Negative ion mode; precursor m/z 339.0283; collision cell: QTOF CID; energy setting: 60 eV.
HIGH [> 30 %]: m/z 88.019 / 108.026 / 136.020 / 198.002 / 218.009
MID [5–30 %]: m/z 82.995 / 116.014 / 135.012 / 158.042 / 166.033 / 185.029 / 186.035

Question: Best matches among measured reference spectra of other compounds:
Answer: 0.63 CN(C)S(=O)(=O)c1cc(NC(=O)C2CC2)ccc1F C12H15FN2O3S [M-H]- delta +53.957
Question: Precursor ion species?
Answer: [M-H]-
Question: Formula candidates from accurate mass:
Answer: C15H17O3PS2 (-0.3 ppm), C14H13FN2O3S2 (+1.2 ppm), C10H14Cl2N4O5 (+4.3 ppm), C14H8N6O3S (-6.7 ppm); 134 CHNOPSFCl formulas within 10 ppm
Question: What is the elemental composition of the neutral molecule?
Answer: C14H13FN2O3S2
Question: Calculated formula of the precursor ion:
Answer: C14H12FN2O3S2-
Question: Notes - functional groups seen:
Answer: amide, sulfonamide, benzene ring, thiophene, aryl fluoride
Question: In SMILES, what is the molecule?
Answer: O=C(Nc1ccc(F)c(S(=O)(=O)NC2CC2)c1)c1ccsc1
